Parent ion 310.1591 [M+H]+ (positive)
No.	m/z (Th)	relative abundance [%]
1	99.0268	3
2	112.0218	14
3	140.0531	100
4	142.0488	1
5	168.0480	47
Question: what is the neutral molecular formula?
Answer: C15H23N3O2S
Question: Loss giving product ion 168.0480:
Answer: C7H14N2O
Question: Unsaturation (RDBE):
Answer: 6
Question: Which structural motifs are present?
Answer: amide; lactam; thiazole
Question: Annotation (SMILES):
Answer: O=C(CCCc1csc(C)n1)N1CCCN(CC)C(=O)C1
Question: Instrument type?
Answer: Bruker timsTOF Pro 2
Question: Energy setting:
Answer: 40 eV
Question: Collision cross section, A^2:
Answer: 169.9
